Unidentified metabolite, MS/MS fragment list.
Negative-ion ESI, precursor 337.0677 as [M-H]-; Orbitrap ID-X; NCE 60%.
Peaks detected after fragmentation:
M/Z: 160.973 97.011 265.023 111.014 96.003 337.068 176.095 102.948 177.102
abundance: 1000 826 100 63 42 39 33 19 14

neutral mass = 338.0759
precursor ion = C15H17N2O3S2-
fragments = 265.023 C12H11NO2S2-; 176.095 C10H12N2O-; 160.973 C5H5O2S2-; 111.014 C5H5NS-; 97.011 C5H5S-; 96.003 C5H4S-
formula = C15H18N2O3S2
rdbe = 8
groups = amide, aniline nitrogen, sulfonamide, benzene ring, thiophene
smiles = Cc1ccc(S(=O)(=O)Nc2ccc(CC(=O)N(C)C)cc2)s1
